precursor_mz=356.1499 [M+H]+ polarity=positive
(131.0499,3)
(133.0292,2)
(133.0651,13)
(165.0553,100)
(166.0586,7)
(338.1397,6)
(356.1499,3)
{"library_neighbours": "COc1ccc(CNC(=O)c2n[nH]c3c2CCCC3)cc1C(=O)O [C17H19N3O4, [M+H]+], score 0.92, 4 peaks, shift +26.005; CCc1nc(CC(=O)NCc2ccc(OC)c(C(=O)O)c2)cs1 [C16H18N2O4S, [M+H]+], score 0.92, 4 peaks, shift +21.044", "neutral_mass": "355.1420", "candidate_formulas": "C11H23F2N7S2 (+0.5 ppm), C20H21NO5 (+1.8 ppm), C15H21F4NO4 (+5.5 ppm), C15H19F2N5O3 (-8.4 ppm), C15H25Cl2F2N3 (+9.2 ppm); 64 CHNOPSFCl formulas within 10 ppm", "formula": "C20H21NO5", "fragments": "338.1397 C20H20NO4+; 165.0553 C9H9O3+; 133.0651 C9H9O+", "smiles": "COc1ccc(CNC(=O)CC2OCCc3ccccc32)cc1C(=O)O", "instrument": "Bruker timsTOF Pro 2", "collision_energy": "20 eV", "ccs": "178.0"}
